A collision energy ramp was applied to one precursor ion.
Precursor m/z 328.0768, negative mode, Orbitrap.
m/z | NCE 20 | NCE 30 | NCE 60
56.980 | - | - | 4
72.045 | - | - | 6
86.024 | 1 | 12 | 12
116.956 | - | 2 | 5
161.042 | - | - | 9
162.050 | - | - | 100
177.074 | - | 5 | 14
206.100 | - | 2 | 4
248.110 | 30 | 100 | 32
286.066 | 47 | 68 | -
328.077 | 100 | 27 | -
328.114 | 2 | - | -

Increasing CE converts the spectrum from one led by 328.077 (C15H19ClNO3S-) to one led by 162.050 (C10H10S-).
ADDUCT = [M-H]-
FRAGMENTS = 286.066 C13H17ClNO2S-, 248.110 C14H18NOS-, 177.074 C11H13S-, 162.050 C10H10S-, 86.024 C3H4NO2-
FORMULA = C15H20ClNO3S
SMILES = CC(=O)N(CC(=O)O)CC1(c2ccc(Cl)s2)CCCCC1
